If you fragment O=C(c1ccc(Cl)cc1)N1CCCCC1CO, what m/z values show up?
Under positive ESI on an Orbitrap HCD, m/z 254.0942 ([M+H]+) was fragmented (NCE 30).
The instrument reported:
m/z (Th)	Height	label
44.049	8	C2H6N+
81.069	2	C6H9+
98.096	55	C6H12N+
138.994	100	C7H4ClO+
236.083	3	C13H15ClNO+
254.094	3	C13H17ClNO2+
